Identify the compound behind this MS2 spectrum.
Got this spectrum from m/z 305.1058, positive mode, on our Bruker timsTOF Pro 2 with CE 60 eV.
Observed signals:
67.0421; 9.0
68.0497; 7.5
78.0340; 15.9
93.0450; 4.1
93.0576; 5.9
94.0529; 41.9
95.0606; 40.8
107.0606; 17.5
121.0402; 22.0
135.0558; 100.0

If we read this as [M+H]+, the neutral should be 305.1058 - 1.0073 = 304.0985 Da.
formula_candidates=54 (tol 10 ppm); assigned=C16H17ClN2O2; error=+2.2 ppm; rdbe=9
Top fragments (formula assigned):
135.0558 C7H7N2O+, loss of C9H11ClO
121.0402 C6H5N2O+, loss of C10H13ClO
107.0606 C6H7N2+, loss of C10H11ClO2
95.0606 C5H7N2+, loss of C11H11ClO2
94.0529 C5H6N2+, loss of C11H12ClO2
Product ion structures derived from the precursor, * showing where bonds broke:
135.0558 *CC(=O)Nc1cccnc1
121.0402 *C(=O)Nc1cccnc1
95.0606 *Nc1cccnc1
94.0529 *Nc1cccnc1
What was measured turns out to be Cc1cc(Cl)ccc1OCCCC(=O)Nc1cccnc1, i.e. C16H17ClN2O2.
